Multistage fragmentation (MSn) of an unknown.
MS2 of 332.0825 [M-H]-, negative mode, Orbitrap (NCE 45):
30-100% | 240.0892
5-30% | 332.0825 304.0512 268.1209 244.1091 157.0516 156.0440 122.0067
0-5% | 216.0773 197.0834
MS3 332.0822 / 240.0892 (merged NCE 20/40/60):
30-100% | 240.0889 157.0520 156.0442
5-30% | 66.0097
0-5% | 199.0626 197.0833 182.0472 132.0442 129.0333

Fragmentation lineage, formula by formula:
C14H14N5O3S-, minus C2H4O2S gives C12H10N5O-
Write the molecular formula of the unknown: C14H15N5O3S. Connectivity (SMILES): CC1(NC(=O)c2ccc3c(c2)S(=O)(=O)Nc2ncnn2-3)CCC1.
